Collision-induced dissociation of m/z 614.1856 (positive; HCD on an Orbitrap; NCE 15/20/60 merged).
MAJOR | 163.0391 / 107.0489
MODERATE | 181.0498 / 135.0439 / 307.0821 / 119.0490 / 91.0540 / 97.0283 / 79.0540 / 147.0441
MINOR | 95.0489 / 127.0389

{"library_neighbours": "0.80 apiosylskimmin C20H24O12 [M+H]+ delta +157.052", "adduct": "[M+NH4]+", "neutral_mass": "596.1530", "formula": "C30H28O13", "rdbe": "17", "class": "Lipids and lipid-like molecules > Saccharolipids", "smiles": "O=C1C=CC(O)(C=CC(=O)OCC2OC(Oc3ccc(O)cc3)C(O)C(OC(=O)C=CC3(O)C=CC(=O)C=C3)C2O)C=C1"}
